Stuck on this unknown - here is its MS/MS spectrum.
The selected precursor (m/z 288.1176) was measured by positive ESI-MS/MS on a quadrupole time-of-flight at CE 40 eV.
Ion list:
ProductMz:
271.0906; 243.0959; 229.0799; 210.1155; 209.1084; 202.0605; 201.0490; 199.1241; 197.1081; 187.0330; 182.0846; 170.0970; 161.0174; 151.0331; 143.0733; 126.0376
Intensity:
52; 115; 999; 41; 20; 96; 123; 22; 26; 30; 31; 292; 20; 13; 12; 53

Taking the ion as [M+H]+, the neutral mass is 288.1176 - 1.0073 = 287.1103 Da.
Against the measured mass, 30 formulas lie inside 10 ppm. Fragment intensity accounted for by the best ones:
C15H17N3OS +3.8 ppm, 95%
C13H19FNO3P +5.8 ppm, 70%
C7H21N5O3S2 +6.1 ppm, 90%
C8H14FN9S +9.2 ppm, 86%
best_formula=C15H17N3OS ppm_error=+3.8 rdbe=9
Taking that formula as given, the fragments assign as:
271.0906 C15H15N2OS+, loss of ammonia (H3N)
243.0959 C14H15N2S+, loss of formamide (or NH3 + CO) (CH3NO)
229.0799 C13H13N2S+, loss of C2H5NO
201.0490 C11H9N2S+, loss of C4H9NO
182.0846 C12H10N2+, loss of C3H8NOS
The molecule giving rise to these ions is NC(=O)CSc1nc2c(n1-c1ccccc1)CCCC2 (C15H17N3OS).
